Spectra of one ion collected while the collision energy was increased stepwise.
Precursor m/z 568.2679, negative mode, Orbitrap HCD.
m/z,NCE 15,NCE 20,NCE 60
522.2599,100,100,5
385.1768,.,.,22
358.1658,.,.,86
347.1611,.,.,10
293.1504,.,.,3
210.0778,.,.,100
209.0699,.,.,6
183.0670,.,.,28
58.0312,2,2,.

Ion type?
[M+HCOO]-
Which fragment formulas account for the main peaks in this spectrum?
522.2599 C30H32N7O2-; 385.1768 C22H21N6O-; 183.0670 C10H7N4-
Give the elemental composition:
C30H33N7O2
Please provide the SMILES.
C=CC(=O)N1CCCC(n2nc(-c3cccc(C(=O)Nc4ccc(C(C)C)c(C)c4)c3)c3c(N)ncnc32)C1
